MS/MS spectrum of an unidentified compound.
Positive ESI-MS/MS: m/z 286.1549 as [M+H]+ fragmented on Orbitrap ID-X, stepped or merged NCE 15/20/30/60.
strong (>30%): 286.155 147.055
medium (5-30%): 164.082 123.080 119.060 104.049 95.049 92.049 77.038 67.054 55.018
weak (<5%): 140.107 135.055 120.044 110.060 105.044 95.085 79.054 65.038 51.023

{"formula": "C16H19N3O2", "smiles": "Nc1noc2cc(CNC(=O)C3CC34CCCC4)ccc12"}
